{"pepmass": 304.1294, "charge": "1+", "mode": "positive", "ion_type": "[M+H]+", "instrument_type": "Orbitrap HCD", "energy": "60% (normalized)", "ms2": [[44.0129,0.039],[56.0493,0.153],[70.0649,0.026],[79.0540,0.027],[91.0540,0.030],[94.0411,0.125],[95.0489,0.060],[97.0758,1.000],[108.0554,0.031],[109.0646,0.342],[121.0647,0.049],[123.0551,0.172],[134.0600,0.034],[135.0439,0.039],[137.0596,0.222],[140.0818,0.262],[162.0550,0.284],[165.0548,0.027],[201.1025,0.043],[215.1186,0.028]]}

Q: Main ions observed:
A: 162.0550 C9H8NO2+; 140.0818 C6H10N3O+; 137.0596 C8H9O2+; 123.0551 C6H7N2O+; 121.0647 C8H9O+; 109.0646 C7H9O+; 97.0758 C5H9N2+; 95.0489 C6H7O+
Q: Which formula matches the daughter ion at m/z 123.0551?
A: C6H7N2O+
Q: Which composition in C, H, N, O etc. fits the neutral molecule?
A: C15H17N3O4
Q: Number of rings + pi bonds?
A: 9
Q: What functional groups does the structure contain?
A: carboxylic acid; amide; methoxy; benzene ring; pyrazole
Q: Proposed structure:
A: O(C)c1ccc(C(NC(=O)c2cc(C)nn2C)C(=O)O)cc1
